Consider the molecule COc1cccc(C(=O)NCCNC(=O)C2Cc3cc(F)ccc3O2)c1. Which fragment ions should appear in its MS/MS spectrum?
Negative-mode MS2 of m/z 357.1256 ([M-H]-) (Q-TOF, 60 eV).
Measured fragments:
high (above 30% of base peak): 137.041 [C8H6FO-]. mid (5-30%): 135.026 [C8H4FO-] 162.037 [C9H5FNO-] 111.025 [C6H4FO-]. low (below 5%): 117.033 [C8H5O-] 92.027 [C6H4O-] 107.052 134.041 [C8H5FN-].
Collision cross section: 181.8
